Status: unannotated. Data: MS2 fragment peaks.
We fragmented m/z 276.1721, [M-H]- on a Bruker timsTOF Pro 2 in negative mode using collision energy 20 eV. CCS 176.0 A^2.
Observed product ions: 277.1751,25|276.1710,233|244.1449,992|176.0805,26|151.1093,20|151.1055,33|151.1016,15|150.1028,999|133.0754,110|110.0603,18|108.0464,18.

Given [M-H]-, one obtains M = 276.1721 + 1.0073 = 277.1794 Da.
Note: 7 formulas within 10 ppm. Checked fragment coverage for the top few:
C8H23N9S -1.2 ppm, 47%
C15H23N3O2 +1.3 ppm, 97%
C12H24FN3O3 -2.9 ppm, 47%
C13H28NO3P -4.7 ppm, 95%
C8H20FN9O +6.8 ppm, 93%
Only C15H23N3O2 explains m/z 176.0805, assigning it to C9H10N3O-; C13H28NO3P does not.
C15H23N3O2 (+1.3 ppm, RDBE 6) gives the best fit to the product ions.
Given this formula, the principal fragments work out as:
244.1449 C14H18N3O-, loss of methanol (CH4O)
150.1028 C8H12N3-, loss of C7H10O2
133.0754 C8H9N2-, loss of C7H13NO2
Fragment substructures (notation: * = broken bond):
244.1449 *C1(CC(=O)N2CCCCC2c2ncc[nH]2)CCC1
150.1028 *N1CCCCC1c1ncc[nH]1
133.0754 *CCCCC(*)c1ncc[nH]1
The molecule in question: 1-[2-(1H-imidazol-2-yl)piperidin-1-yl]-2-(1-methoxycyclobutyl)ethan-1-one (C15H23N3O2), SMILES COC1(CC(=O)N2CCCCC2c2ncc[nH]2)CCC1.
